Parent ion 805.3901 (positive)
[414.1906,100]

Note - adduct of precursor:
[2M+Na]+
Mass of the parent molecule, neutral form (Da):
391.2008
Which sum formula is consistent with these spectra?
C22H25N5O2
What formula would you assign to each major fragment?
414.1906 C22H25N5NaO2+
Instrument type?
Bruker timsTOF Pro 2
Collision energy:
stepped 20/40/60 eV
Collision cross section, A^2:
288.8
